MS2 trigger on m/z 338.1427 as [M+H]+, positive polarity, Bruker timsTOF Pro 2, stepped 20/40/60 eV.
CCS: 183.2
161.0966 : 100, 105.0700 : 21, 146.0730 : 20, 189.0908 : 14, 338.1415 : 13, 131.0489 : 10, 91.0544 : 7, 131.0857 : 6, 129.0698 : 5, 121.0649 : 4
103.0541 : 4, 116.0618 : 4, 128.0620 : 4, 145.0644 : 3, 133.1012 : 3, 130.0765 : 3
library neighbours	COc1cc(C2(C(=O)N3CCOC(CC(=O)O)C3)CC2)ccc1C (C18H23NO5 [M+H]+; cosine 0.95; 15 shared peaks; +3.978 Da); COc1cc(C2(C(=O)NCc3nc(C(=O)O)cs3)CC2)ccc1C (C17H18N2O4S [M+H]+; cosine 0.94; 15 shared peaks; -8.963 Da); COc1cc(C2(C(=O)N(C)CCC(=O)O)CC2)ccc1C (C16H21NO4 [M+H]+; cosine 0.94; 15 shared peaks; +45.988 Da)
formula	C17H23NO4S
rdbe	7
name	N-[(1,1-dioxo-1lambda6-thiolan-3-yl)methyl]-1-(3-methoxy-4-methylphenyl)cyclopropane-1-carboxamide
smiles	COc1cc(C2(C(=O)NCC3CCS(=O)(=O)C3)CC2)ccc1C
